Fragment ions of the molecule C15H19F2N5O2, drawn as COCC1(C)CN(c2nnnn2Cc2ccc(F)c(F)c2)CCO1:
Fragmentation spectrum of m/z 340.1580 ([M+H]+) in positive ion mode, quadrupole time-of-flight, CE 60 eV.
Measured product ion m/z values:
101.0202 8; 107.0297 5; 127.0361 100 C7H5F2+
